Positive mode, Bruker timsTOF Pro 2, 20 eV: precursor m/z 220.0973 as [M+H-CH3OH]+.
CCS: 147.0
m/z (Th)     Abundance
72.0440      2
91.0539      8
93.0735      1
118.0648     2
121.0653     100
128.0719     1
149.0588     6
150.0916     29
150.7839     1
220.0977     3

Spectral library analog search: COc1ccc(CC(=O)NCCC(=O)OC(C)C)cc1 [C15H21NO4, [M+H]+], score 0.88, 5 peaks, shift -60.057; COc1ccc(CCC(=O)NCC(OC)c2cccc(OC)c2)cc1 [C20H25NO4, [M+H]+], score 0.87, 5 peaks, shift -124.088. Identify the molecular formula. C13H17NO4. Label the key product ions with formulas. 150.0916 C9H12NO+; 149.0588 C9H9O2+; 121.0653 C8H9O+; 91.0539 C7H7+. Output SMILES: c1ccc(OC)c(CC(=O)NCCC(=O)OC)c1.
